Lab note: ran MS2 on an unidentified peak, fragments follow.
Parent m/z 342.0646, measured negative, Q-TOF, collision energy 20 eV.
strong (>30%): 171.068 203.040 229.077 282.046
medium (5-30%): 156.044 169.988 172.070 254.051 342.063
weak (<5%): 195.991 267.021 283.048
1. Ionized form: [M-H]-
2. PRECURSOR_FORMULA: C13H11F3N5OS-
3. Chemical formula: C13H12F3N5OS
4. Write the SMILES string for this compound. Cn1c2ccccc2n2c(SCC(=O)NCC(F)(F)F)nnc12
